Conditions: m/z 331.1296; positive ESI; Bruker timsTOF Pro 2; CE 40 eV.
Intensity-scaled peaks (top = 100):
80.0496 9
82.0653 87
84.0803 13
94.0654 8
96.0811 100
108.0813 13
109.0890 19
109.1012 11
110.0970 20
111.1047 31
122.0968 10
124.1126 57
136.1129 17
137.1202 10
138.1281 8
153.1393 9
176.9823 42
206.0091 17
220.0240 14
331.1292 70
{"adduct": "[M+H]+", "formula": "C15H20F2N2O2S", "smiles": "O=S(=O)(c1cc(F)ccc1F)N1CCC(C2CCNC2)CC1", "name": "1-(2,5-difluorobenzenesulfonyl)-4-(pyrrolidin-3-yl)piperidine"}
